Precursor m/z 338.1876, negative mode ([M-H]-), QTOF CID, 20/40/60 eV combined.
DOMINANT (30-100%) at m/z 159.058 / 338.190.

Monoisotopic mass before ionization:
339.1947
Ion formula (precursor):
C20H24N3O2-
Which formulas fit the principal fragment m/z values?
159.058 C9H7N2O-
How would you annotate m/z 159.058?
C9H7N2O-
Single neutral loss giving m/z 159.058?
C11H17NO
Molecular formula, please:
C20H25N3O2
Unsaturation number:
10
Groups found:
amide; phenol; benzene ring; pyridine; piperidine
Inferred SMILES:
O=C(NCC1CCC1)C1CCN(c2ccc3cccc(O)c3n2)CC1
